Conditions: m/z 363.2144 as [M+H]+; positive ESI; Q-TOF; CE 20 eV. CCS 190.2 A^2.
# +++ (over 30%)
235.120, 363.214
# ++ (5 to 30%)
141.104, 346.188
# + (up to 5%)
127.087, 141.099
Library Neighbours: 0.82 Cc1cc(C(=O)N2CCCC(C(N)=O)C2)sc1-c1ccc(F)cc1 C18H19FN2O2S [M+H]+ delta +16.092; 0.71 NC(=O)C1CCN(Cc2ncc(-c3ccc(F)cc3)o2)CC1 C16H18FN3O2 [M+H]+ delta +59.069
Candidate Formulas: C17H26N6O3 (+1.3 ppm), C22H28F2O2 (+3.8 ppm), C19H35ClO2S (+6.9 ppm), C17H28F6O (+7.4 ppm), C22H34S2 (-8.5 ppm); 38 CHNOPSFCl formulas within 10 ppm
Formula: C17H26N6O3
Smiles: CCCCn1c(=O)[nH]c(=O)c2c1nc(CN1CCC(C(N)=O)CC1)n2C
Name: 1-[(3-butyl-7-methyl-2,6-dioxo-2,3,6,7-tetrahydro-1H-purin-8-yl)methyl]piperidine-4-carboxamide
